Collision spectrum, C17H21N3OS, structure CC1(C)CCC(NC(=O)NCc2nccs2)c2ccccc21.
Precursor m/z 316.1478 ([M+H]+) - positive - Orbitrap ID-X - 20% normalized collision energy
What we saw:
# TALL (> 30 %)
115.0322 [C4H7N2S+]; 158.0383 [C5H8N3OS+]; 159.1168 [C12H15+]
# SHORT (≤ 5 %)
98.0057 [C4H4NS+]; 117.0697 [C9H9+]
